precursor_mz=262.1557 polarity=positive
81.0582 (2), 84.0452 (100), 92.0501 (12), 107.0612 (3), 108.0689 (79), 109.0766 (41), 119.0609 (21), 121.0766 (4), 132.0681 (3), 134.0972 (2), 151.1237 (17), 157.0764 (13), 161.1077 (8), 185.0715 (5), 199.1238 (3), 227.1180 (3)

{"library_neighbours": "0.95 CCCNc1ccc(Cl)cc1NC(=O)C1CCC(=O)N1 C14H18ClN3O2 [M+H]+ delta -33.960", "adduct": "[M+H]+", "formula": "C14H19N3O2", "precursor_ion": "C14H20N3O2+", "fragments": "109.0766 C6H9N2+, 108.0689 C6H8N2+, 84.0452 C4H6NO+", "groups": "amide, lactam, aniline nitrogen, benzene ring", "name": "5-oxo-N-[2-(propylamino)phenyl]pyrrolidine-2-carboxamide", "smiles": "CCCNc1ccccc1NC(=O)C1CCC(=O)N1", "instrument": "Bruker timsTOF Pro 2", "collision_energy": "40 eV", "ccs": "164.8"}
